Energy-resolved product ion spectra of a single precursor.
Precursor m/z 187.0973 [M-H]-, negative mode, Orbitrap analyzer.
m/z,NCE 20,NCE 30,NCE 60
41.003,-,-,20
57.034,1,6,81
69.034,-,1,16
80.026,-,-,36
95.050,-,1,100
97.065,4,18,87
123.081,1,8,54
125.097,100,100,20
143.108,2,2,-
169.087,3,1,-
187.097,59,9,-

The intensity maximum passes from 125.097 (C8H13O-) at low energy to 95.050 (C6H7O-) at high energy.
Formula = C9H16O4
Smiles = O=C(O)CCCCCCCC(=O)O
Name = azelaic acid
